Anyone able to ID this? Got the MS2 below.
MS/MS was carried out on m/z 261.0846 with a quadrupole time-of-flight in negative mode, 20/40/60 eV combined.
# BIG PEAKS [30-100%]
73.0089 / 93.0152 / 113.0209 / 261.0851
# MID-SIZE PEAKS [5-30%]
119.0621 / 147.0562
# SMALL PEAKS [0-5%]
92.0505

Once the [M-H]- adduct is accounted for, M = 261.0846 + 1.0073 = 262.0919 Da.
Elemental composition C14H12F2N2O (+0.4 ppm, RDBE 9), picked from 21 formulas within 10 ppm.
Product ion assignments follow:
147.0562 C8H7N2O-, loss of C6H4F2
113.0209 C6H3F2-, loss of C8H8N2O
73.0089 C6H-, loss of C8H10F2N2O
Record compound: 3,5-difluoro-N-[(6-methylpyridin-3-yl)methyl]benzamide [C14H12F2N2O] Cc1ccc(CNC(=O)c2cc(F)cc(F)c2)cn1
